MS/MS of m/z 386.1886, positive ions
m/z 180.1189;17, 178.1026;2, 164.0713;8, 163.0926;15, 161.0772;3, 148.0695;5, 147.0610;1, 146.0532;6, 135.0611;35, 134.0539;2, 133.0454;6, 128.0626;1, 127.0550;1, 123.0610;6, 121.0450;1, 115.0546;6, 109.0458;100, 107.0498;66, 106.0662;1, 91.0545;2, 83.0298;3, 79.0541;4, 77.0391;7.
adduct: [M+H]+
candidate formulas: C14H24FN9OS (+1.2 ppm), C21H24FN3O3 (+3.0 ppm), C17H28F4NO2P (+5.0 ppm), C19H32NO3PS (-7.1 ppm); 73 CHNOPSFCl formulas within 10 ppm
formula: C21H24FN3O3
precursor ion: C21H25FN3O3+
fragments: 180.1189 C11H15FN+; 135.0611 C9H8F+; 109.0458 C7H6F+
groups: amide, urea, benzene ring, pyrrolidine, aryl fluoride
smiles: NC(=O)COc1cccc(CNC(=O)N2CCC(Cc3ccc(F)cc3)C2)c1
instrument: Bruker timsTOF Pro 2
collision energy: 60 eV
ccs: 186.9
